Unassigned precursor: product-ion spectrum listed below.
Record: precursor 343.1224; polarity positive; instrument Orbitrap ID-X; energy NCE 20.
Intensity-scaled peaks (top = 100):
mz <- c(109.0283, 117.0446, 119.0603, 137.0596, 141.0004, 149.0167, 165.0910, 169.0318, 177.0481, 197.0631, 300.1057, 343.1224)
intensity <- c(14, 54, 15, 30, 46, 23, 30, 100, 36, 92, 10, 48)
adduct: [M+H]+
precursor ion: C17H19N4O2S+
formula: C17H18N4O2S
rdbe: 11
groups: thioether, benzene ring
smiles: CCOc1ccc(OCCSc2nnnn2-c2ccccc2)cc1
